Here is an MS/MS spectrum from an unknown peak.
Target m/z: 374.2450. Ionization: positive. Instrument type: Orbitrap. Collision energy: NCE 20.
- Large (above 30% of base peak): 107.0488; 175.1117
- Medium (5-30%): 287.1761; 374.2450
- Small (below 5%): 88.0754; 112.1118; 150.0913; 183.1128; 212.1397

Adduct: [M+H]+. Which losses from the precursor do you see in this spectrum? C4H9NO (morpholine) to 287.1761. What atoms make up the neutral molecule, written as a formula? C21H31N3O3. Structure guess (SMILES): O=C(NCc1ccc(OC2CCCC2)cc1)N1CCC(N2CCOCC2)C1.
